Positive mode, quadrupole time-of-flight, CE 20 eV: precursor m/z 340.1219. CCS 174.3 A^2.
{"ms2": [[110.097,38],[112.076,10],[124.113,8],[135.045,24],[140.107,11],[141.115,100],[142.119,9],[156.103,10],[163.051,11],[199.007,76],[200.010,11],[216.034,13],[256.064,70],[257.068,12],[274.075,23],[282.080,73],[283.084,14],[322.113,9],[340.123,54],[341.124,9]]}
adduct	[M+H]+
formula	C16H21NO5S
precursor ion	C16H22NO5S+
smiles	Cc1ccc(S(=O)(=O)N2CC3(CCC3)OCC2C)cc1C(=O)O
name	2-methyl-5-({7-methyl-5-oxa-8-azaspiro[3.5]nonan-8-yl}sulfonyl)benzoic acid
